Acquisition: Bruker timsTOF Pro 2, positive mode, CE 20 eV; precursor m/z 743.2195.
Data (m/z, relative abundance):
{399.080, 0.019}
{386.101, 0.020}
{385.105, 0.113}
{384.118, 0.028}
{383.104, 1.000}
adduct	[2M+Na]+
formula	C18H20N2O4S
